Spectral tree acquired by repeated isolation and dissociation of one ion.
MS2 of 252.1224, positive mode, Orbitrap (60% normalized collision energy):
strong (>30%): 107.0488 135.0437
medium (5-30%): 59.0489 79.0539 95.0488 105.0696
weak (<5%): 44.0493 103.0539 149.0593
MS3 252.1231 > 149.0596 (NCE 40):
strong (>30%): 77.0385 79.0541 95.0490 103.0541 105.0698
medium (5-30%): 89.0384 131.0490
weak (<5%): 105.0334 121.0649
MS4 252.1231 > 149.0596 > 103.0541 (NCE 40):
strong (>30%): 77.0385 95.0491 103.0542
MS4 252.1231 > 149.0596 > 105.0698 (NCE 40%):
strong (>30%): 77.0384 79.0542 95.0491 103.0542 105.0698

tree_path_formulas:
C13H18NO4+ -(C4H9NO2)-> C9H9O2+ -(CH2O2)-> C8H7+
C13H18NO4+ -(C4H9NO2)-> C9H9O2+ -(CO2)-> C8H9+
- The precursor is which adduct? [M+H]+
- What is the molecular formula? C13H17NO4
- Structure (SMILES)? COC(C)C(=O)N(C)Cc1ccc(C(=O)O)cc1
